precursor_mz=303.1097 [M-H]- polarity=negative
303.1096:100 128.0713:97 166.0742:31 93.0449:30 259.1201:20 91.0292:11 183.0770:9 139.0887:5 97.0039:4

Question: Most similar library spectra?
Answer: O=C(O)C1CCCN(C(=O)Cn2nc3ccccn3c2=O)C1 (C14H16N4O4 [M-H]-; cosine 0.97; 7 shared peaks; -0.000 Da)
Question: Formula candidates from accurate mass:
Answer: C14H16N4O4 (-0.6 ppm), C11H20ClF3N2O2 (+1.4 ppm), C9H16F4N4O3 (+3.7 ppm); 41 CHNOPSFCl formulas within 10 ppm
Question: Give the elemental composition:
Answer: C14H16N4O4
Question: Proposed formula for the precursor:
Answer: C14H15N4O4-
Question: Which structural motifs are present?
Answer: carboxylic acid; amide; pyridine; pyrrolidine
Question: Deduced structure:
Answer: CC1(C(=O)O)CCN(C(=O)Cn2nc3ccccn3c2=O)C1
Question: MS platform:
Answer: Bruker timsTOF Pro 2
Question: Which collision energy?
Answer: 20/40/60 eV combined
Question: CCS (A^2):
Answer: 179.1
